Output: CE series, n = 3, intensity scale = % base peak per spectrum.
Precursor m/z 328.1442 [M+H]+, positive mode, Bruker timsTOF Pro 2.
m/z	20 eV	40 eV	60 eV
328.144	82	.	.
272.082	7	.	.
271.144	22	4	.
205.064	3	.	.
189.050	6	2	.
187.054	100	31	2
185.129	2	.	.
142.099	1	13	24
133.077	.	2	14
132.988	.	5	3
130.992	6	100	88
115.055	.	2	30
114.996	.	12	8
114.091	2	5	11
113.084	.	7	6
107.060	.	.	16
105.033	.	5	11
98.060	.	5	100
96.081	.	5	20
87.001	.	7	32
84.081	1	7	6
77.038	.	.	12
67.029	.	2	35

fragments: 187.054 C7H11N2O2S+, 142.099 C6H12N3O+, 130.992 C3H3N2O2S+, 114.996 C3H3N2OS+, 107.060 C6H7N2+, 87.001 C2H3N2S+, 67.029 C3H3N2+
formula: C13H21N5O3S
smiles: CCC(C)n1cnc(S(=O)(=O)Nc2noc(C(C)(C)C)n2)c1
